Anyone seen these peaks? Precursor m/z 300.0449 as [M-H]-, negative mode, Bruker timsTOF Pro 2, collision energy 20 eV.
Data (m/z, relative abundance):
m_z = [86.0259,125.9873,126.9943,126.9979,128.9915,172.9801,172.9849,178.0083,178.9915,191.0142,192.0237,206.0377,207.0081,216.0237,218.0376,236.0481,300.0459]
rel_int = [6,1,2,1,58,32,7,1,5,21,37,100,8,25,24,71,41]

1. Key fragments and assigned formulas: 236.0481 C12H11ClNO2-; 218.0376 C12H9ClNO-; 216.0237 C9H8ClFNO2-; 206.0377 C11H9ClNO-; 128.9915 C6H3ClF-
2. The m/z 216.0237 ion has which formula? C9H8ClFNO2-
3. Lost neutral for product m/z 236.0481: CHFO2
4. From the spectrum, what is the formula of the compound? C13H13ClFNO4
5. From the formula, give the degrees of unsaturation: 7
6. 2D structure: O=C(O)CC1CN(C(=O)c2cc(Cl)ccc2F)CCO1
